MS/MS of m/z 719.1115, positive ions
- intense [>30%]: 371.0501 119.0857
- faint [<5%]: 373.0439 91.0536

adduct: [2M+Na]+
formula: C16H16N2O3S2
rdbe: 10
smiles: Cc1cc(C)cc(CS(=O)(=O)Cc2noc(-c3ccsc3)n2)c1
instrument: Bruker timsTOF Pro 2
collision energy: 60 eV
ccs: 254.7
